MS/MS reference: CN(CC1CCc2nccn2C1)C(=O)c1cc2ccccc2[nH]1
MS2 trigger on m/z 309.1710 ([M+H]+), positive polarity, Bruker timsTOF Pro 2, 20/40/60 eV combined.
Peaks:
309.173 100 C18H21N4O+
166.134 69 C9H16N3+
144.045 24 C9H6NO+
135.092 12 C8H11N2+
133.077 3 C8H9N2+
123.092 3 C7H11N2+
121.077 4 C7H9N2+
120.068 2 C7H8N2+
119.061 3 C7H7N2+
116.050 10 C8H6N+
95.061 2 C5H7N2+
89.039 9
